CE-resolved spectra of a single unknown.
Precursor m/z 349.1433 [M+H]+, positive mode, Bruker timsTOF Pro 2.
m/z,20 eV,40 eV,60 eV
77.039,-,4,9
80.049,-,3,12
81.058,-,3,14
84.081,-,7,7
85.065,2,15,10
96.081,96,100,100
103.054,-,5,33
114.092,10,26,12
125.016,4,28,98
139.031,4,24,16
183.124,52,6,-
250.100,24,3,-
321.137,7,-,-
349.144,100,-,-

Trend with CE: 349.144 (C17H22ClN4O2+) dominant early, 96.081 (C6H10N+) dominant late.
FRAGMENTS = 250.100 C14H17ClNO+, 183.124 C8H15N4O+, 139.031 C8H8Cl+, 125.016 C7H6Cl+, 114.092 C6H12NO+, 103.054 C8H7+, 96.081 C6H10N+, 85.065 C5H9O+
FORMULA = C17H21ClN4O2
SMILES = O=C(CCc1ccc(Cl)cc1)N1CCCC(O)(Cn2ccnn2)C1
NAME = 3-(4-chlorophenyl)-1-{3-hydroxy-3-[(1H-1,2,3-triazol-1-yl)methyl]piperidin-1-yl}propan-1-one
